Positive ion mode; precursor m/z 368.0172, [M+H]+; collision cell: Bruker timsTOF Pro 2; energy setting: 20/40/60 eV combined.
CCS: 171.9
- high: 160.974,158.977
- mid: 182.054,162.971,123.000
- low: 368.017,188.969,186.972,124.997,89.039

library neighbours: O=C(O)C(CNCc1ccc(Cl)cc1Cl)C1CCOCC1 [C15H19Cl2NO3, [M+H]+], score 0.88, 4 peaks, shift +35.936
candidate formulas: C13H10Cl2F3N3O2 (-0.8 ppm), C16H6ClN5O4 (-2.5 ppm), C15H11FNO5PS (+5.4 ppm); 146 CHNOPSFCl formulas within 10 ppm
formula: C13H10Cl2F3N3O2
smiles: CN(Cc1nc(C(F)(F)F)no1)C(=O)Cc1c(Cl)cccc1Cl
name: 2-(2,6-dichlorophenyl)-N-methyl-N-{[3-(trifluoromethyl)-1,2,4-oxadiazol-5-yl]methyl}acetamide
